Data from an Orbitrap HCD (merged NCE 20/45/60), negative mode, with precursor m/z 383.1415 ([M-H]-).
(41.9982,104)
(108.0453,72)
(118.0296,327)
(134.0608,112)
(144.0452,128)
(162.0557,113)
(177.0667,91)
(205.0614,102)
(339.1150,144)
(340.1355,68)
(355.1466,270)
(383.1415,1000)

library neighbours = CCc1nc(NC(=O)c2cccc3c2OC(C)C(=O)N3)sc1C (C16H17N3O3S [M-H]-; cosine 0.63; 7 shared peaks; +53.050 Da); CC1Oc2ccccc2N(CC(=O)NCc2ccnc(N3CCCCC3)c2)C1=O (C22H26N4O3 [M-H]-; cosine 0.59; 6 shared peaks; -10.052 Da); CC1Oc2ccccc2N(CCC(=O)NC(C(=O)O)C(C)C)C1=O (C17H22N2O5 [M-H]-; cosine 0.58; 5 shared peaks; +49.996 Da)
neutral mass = 384.1485
formula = C21H21FN2O4
fragments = 355.1466 C20H20FN2O3-, 339.1150 C19H16FN2O3-, 118.0296 C7H4NO-
diagnostic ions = 41.9982 = cyanate
groups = amide; lactam; benzene ring; aryl fluoride
smiles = c12cccc(C(=O)NC3(c4ccc(F)cc4)CCOCC3)c1OC(C)C(=O)N2
